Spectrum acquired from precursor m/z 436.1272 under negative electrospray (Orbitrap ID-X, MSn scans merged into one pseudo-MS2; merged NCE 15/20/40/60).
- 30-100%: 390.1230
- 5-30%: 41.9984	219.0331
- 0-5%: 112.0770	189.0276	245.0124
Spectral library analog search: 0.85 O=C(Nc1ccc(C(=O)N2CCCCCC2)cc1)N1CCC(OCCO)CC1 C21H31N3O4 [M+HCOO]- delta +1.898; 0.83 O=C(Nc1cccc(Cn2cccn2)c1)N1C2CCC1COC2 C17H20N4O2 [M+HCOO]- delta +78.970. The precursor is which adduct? [M+HCOO]-. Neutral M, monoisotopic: 391.1299. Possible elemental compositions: C19H22ClN3O4 (-2.3 ppm), C20H17N5O4 (+2.4 ppm), C12H28Cl2N5O3P (-4.3 ppm), C20H17F4N3O (-4.5 ppm); 60 CHNOPSFCl formulas within 5 ppm. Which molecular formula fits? C19H22ClN3O4. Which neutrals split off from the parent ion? CH2O2 (formic acid from the adduct) to 390.1230. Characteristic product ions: 41.9984 = cyanate. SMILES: COCC1(O)CCN(C(=O)Nc2ccnc(Oc3ccccc3Cl)c2)CC1.
